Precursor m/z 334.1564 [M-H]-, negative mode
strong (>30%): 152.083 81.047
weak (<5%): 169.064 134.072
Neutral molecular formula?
C20H21N3O2
Number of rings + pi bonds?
12
Molecular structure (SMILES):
Cn1cc(CCC(=O)NCc2ccc(-c3ccc(O)cc3)cc2)cn1
MS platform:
Bruker timsTOF Pro 2
Collision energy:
40 eV
CCS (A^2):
185.5
